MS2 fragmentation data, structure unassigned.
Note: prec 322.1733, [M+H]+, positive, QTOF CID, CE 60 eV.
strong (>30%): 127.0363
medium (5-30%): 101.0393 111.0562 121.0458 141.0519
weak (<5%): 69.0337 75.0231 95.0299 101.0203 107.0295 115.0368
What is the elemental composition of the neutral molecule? C17H21F2N3O
Which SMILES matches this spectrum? o1c(CNC(c2ccc(F)cc2F)C(C)(C)C)nnc1C1CC1
